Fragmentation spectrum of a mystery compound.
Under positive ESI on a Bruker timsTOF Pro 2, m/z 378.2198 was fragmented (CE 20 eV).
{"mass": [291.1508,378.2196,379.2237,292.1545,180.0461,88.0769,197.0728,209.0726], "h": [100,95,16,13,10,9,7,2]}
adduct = [M+H]+
precursor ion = C20H29FN3O3+
fragments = 291.1508 C16H20FN2O2+; 197.0728 C9H10FN2O2+; 180.0461 C9H7FNO2+; 88.0769 C4H10NO+
formula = C20H28FN3O3
smiles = CC(=O)Nc1ccc(F)c(C(=O)NCC2(N3CCOCC3)CCCCC2)c1
